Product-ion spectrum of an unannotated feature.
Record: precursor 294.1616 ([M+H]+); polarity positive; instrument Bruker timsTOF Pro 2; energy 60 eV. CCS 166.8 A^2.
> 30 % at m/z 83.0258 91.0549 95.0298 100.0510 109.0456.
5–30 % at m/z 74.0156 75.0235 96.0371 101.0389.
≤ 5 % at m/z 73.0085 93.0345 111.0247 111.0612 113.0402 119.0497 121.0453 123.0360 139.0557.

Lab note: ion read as [M+H]+, so M = 294.1616 - 1.0073 = 293.1543 Da.
Mass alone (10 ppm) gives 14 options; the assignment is C15H20FN3O2, error +1.3 ppm, RDBE 7.
Main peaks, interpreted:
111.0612 C7H8F+, loss of C8H13N3O2
109.0456 C7H6F+, loss of C8H15N3O2; fluorobenzyl
101.0389 C8H5+, loss of C7H16FN3O2
100.0510 C3H6N3O+, loss of C12H15FO
96.0371 C6H5F+, loss of C9H16N3O2
95.0298 C6H4F+, loss of C9H17N3O2
Compound: 1-tert-butyl-4-[2-(2-fluorophenoxy)ethyl]-3-methyl-4,5-dihydro-1H-1,2,4-triazol-5-one. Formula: C15H20FN3O2. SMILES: Cc1nn(C(C)(C)C)c(=O)n1CCOc1ccccc1F.
